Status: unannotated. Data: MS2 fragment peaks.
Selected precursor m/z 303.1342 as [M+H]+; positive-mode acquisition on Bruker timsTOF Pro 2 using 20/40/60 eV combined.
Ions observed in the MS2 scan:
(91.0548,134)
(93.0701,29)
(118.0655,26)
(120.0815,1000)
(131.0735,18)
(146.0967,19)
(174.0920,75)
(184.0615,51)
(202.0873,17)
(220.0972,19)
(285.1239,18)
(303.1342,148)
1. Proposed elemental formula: C16H18N2O4
2. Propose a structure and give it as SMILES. C(=O)(O)C1(NC(=O)C2CC(=O)N(c3ccc(C)cc3)C2)CC1
